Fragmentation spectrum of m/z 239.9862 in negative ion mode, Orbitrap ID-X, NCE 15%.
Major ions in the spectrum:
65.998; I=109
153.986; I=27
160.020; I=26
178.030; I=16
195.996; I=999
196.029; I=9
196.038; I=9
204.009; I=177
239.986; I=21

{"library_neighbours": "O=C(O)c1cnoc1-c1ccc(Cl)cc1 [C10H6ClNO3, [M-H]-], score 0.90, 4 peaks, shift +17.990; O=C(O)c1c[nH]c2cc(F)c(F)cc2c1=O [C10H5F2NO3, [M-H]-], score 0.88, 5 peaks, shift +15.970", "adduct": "[M-H]-", "formula": "C10H5ClFNO3", "fragments": "204.009 C10H3FNO3-, 195.996 C9H4ClFNO-, 65.998 C3NO-", "smiles": "OC(=O)c1cnoc1-c1ccc(F)cc1Cl"}
